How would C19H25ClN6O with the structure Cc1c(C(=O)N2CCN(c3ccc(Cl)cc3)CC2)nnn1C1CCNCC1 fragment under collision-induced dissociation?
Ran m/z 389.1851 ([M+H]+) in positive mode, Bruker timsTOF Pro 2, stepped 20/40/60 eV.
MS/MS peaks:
389.186 = 1.000 [C19H26ClN6O+]
82.066 = 0.871 [C5H8N+]
84.081 = 0.813 [C5H10N+]
306.112 = 0.411 [C14H17ClN5O+]
136.076 = 0.342
167.118 = 0.279
165.103 = 0.267
84.045 = 0.191 [C4H6NO+]
165.139 = 0.157
108.081 = 0.157
138.011 = 0.129 [C7H5ClN+]
221.048 = 0.116 [C11H10ClN2O+]
166.042 = 0.115 [C9H9ClN+]
193.053 = 0.114 [C10H10ClN2+]
110.097 = 0.079
137.108 = 0.068
CCS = 204.0
